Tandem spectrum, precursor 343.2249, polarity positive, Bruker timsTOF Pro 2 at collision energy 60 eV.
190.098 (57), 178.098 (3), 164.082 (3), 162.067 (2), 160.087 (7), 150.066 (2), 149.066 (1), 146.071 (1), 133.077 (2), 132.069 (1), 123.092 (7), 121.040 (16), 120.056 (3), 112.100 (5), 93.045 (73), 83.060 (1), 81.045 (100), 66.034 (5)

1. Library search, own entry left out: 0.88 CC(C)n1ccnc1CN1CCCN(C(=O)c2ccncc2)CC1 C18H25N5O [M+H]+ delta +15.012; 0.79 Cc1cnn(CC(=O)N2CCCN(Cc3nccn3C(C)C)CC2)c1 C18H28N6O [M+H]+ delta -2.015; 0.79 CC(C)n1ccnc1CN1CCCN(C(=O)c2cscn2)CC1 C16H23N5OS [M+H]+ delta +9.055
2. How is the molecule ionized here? [M+H]+
3. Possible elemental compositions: C10H28ClFN10 (+1.5 ppm), C18H26N6O (+2.4 ppm), C20H32F2S (-4.8 ppm), C17H30N2O5 (+6.3 ppm), C14H32ClFN4O2 (-6.3 ppm); 25 CHNOPSFCl formulas within 10 ppm
4. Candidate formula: C18H26N6O
5. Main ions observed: 190.098 C10H12N3O+; 160.087 C9H10N3+; 123.092 C7H11N2+; 121.040 C6H5N2O+; 112.100 C6H12N2+; 93.045 C5H5N2+; 81.045 C4H5N2+; 66.034 C4H4N+
6. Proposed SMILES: Cc1cnc(C(=O)N2CCCN(Cc3nccn3C(C)C)CC2)cn1
